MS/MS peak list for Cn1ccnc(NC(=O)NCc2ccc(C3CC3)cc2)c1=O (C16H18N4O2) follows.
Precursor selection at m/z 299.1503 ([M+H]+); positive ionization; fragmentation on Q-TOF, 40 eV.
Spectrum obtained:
# LARGE
126.067 [C5H8N3O+] 131.087 [C10H11+]
# MEDIUM
91.055 [C7H7+] 116.063 [C9H8+] 98.072 [C4H8N3+] 152.046 [C6H6N3O2+]
# SMALL
115.055 [C9H7+] 129.071 [C10H9+] 109.041 [C5H5N2O+]
